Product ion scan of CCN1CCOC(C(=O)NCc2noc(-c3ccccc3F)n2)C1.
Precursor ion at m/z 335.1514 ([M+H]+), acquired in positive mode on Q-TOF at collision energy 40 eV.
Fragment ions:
84.0818 32
86.0608 2
86.0974 11
114.0922 100
123.0250 3
Collision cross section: 178.3
